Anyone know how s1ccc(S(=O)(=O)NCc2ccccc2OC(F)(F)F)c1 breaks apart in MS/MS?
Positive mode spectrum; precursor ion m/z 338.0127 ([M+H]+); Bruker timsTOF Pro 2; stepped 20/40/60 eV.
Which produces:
83.0289   194, 83.0318   25, 109.0448   999, 110.0526   21, 175.0372   855 [C8H6F3O+]
